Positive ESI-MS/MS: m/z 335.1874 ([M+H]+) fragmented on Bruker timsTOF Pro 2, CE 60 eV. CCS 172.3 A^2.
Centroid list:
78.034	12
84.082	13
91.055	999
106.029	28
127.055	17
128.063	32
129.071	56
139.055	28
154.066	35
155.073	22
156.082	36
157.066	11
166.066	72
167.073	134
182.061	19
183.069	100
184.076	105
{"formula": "C20H22N4O", "smiles": "O=C(c1cccn1Cc1ccccc1)N1CCCC1Cn1cccn1"}
